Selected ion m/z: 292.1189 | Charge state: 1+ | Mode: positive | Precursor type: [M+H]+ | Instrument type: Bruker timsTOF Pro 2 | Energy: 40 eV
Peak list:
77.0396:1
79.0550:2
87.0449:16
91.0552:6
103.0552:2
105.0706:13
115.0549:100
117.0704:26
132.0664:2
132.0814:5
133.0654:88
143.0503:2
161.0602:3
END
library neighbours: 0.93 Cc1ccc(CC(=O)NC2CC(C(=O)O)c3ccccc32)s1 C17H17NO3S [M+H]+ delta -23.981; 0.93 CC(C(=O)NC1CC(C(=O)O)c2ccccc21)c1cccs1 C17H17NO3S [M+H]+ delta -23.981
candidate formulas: C10H20F3NO3S (+0.1 ppm), C8H14F5N5O (-0.8 ppm), C15H17NO5 (+3.3 ppm), C14H18N3O2P (-7.0 ppm), C10H15F2N5O3 (-9.2 ppm); 29 CHNOPSFCl formulas within 10 ppm
formula: C15H17NO5
fragments: 161.0602 C10H9O2+; 133.0654 C9H9O+; 132.0814 C9H10N+; 117.0704 C9H9+; 115.0549 C9H7+; 105.0706 C8H9+; 91.0552 C7H7+; 87.0449 C4H7O2+
diagnostic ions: 91.0552 = benzyl/tropylium
rdbe: 8
smiles: O=C(NC1CC(C(=O)O)c2ccccc21)C1COCCO1
